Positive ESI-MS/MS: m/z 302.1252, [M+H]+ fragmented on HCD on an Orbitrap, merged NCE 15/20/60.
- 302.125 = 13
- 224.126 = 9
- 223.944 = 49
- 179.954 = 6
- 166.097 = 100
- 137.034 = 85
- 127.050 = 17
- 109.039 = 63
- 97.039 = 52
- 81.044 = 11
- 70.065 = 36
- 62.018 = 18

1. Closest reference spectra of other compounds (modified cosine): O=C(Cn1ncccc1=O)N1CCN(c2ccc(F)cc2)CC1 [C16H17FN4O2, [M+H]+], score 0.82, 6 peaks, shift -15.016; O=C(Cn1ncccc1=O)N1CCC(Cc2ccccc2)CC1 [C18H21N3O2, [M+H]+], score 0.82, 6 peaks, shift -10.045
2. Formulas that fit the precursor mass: C14H15N5O3 (+1.4 ppm), C9H18F3N5OS (-1.6 ppm), C14H23NO2S2 (+3.0 ppm); 16 CHNOPSFCl formulas within 5 ppm
3. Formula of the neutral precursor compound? C14H15N5O3
4. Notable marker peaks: 70.065 = pyrrolinium (proline/pyrrolidine immonium)
5. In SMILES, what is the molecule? O=C(Cn1ncccc1=O)N1CCC(Oc2cnccn2)C1
